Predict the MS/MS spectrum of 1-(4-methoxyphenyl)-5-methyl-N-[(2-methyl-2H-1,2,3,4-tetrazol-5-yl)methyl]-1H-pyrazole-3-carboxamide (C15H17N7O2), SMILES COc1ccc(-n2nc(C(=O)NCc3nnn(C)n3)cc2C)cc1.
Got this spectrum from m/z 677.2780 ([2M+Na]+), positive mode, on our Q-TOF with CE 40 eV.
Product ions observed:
**LARGE [over 30%]** 350.134
**MEDIUM [5 to 30%]** 160.049 279.098 322.128
